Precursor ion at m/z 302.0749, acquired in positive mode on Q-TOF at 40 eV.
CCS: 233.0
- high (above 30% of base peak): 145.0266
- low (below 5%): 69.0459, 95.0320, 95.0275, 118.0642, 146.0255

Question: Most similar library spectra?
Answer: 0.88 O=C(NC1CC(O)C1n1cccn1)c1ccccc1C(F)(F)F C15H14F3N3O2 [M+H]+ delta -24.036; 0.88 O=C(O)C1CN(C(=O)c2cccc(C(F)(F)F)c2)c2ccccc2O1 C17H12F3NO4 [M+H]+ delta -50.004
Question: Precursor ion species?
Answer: [M+H]+
Question: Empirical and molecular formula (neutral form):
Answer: C12H10F3N3O3
Question: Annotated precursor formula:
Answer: C12H11F3N3O3+
Question: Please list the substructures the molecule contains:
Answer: amide, benzene ring, aryl fluoride
Question: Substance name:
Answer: N-[1-(5-hydroxy-1,2,4-oxadiazol-3-yl)ethyl]-2-(2,4,5-trifluorophenyl)acetamide
Question: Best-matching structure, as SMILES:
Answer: n1oc(O)nc1C(C)NC(=O)Cc1cc(F)c(F)cc1F
